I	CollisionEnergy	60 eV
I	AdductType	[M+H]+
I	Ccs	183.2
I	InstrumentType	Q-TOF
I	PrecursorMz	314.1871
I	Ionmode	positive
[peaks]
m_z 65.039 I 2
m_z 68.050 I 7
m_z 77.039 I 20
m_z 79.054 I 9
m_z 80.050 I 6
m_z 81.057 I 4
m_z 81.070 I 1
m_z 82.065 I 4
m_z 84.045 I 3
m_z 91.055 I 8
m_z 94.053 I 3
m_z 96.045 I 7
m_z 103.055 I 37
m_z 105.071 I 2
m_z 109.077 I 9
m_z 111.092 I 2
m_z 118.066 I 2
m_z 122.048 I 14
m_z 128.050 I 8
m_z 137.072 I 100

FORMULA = C18H23N3O2
SMILES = Cc1nn(C)c(C)c1C(=O)N1CC(C)OC(c2ccccc2)C1
